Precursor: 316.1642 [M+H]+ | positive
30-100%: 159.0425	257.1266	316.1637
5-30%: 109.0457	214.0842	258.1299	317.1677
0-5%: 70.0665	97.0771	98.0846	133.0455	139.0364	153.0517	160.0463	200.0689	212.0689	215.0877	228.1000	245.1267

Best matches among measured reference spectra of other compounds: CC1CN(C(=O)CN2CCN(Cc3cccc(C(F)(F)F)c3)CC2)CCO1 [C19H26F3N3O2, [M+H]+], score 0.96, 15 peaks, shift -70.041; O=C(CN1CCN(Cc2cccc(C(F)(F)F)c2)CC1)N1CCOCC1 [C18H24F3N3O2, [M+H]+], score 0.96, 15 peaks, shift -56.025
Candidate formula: C15H20F3N3O
Identify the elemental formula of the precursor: C15H21F3N3O+
Annotate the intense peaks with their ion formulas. 257.1266 C13H16F3N2+; 214.0842 C11H11F3N+; 159.0425 C8H6F3+; 98.0846 C5H10N2+
Does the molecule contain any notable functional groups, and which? amide, tertiary amine, benzene ring, piperazine, trifluoromethyl
Elucidated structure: C1CN(CCC(N)=O)CCN1Cc1cccc(C(F)(F)F)c1
What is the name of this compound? 3-(4-{[3-(trifluoromethyl)phenyl]methyl}piperazin-1-yl)propanamide
Instrument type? Bruker timsTOF Pro 2
Which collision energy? 20/40/60 eV combined
CCS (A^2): 177.0
